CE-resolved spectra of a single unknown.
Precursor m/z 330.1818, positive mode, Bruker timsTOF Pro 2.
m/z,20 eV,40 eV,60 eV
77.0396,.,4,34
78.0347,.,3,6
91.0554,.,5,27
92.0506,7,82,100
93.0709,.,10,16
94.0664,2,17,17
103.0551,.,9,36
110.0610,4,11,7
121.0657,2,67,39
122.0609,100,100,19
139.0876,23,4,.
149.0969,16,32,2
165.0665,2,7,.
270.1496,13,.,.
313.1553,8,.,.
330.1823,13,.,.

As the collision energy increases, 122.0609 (C7H8NO+) gives way to 92.0506 (C6H6N+) as the dominant ion.
1. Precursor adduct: [M+H]+
2. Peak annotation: 149.0969 C10H13O+, 139.0876 C7H11N2O+, 122.0609 C7H8NO+, 121.0657 C8H9O+, 110.0610 C6H8NO+, 103.0551 C8H7+, 94.0664 C6H8N+, 93.0709 C7H9+
3. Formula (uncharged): C18H23N3O3
4. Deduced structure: N(Cc1cccnc1OC)C(=O)NC(C)c1cccc(OCC)c1
